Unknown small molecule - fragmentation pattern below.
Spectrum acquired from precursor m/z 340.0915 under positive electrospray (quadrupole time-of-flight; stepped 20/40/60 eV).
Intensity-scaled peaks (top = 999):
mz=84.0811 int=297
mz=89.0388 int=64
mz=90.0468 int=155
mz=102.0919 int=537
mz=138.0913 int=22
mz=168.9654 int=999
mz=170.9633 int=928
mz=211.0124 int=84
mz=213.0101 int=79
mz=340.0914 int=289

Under [M+H]+, neutral M equals 340.0915 - 1.0073 = 339.0842 Da.
Allowing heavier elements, C16H22BrNO2 fits at +2.5 ppm (RDBE 6).
Fragment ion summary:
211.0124 C10H12Br+, loss of C6H11NO2
168.9654 C7H6Br+, loss of C9H17NO2
102.0919 C5H12NO+, loss of C11H11BrO
90.0468 C7H6+, loss of C9H17BrNO2
89.0388 C7H5+, loss of C9H18BrNO2
84.0811 C5H10N+, loss of C11H13BrO2; tetrahydropyridinium (piperidine type)
Annotation: C1CN(C(=O)C(CC)Cc2cccc(Br)c2)CCC1O, C16H22BrNO2
